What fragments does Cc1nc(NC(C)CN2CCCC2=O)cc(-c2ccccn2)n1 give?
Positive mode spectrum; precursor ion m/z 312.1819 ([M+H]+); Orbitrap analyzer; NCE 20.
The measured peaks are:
mass/charge: 312.182 294.171 187.097 137.070 131.060 126.091
rel. int.: 100 2 5 7 6 12
annotation: [C17H22N5O+] [C17H20N5+] [C10H11N4+] - [C8H7N2+] [C7H12NO+]
